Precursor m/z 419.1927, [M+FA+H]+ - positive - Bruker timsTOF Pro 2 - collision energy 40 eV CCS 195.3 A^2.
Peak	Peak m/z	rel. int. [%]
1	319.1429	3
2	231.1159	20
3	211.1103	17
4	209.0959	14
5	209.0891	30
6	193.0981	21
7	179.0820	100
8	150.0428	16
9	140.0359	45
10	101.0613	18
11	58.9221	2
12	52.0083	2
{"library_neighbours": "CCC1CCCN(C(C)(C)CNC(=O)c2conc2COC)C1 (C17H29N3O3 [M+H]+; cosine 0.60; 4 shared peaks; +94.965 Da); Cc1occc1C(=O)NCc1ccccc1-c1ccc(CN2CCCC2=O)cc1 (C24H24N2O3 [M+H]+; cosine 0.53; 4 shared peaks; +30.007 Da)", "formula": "C19H24N4O4", "groups": "amide; methoxy; pyridine; pyrrolidine", "smiles": "COCc1cc(C(=O)N2CCC(Oc3cccnc3N3CCCC3)C2)no1"}
